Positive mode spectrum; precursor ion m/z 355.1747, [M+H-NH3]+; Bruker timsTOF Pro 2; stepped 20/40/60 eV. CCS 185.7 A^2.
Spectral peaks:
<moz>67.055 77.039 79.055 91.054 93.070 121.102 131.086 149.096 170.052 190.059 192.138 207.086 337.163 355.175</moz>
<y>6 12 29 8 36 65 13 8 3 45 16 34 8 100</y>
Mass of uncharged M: 371.1933. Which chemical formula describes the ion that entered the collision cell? C17H22F3N4O+. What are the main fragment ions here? 207.086 C7H10F3N4+; 192.138 C12H18NO+; 190.059 C7H7F3N3+; 149.096 C10H13O+; 121.102 C9H13+; 93.070 C7H9+; 79.055 C6H7+; 77.039 C6H5+. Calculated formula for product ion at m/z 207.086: C7H10F3N4+. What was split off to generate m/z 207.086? C10H12O. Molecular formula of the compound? C17H24F3N5O. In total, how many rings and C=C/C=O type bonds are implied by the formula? 7. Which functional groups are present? amide, primary amine, aniline nitrogen, pyrimidine, trifluoromethyl. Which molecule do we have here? 9-amino-N-(2-{[4-(trifluoromethyl)pyrimidin-2-yl]amino}ethyl)bicyclo[3.3.1]nonane-3-carboxamide. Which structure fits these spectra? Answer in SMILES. NC1C2CCCC1CC(C(=O)NCCNc1nccc(C(F)(F)F)n1)C2.
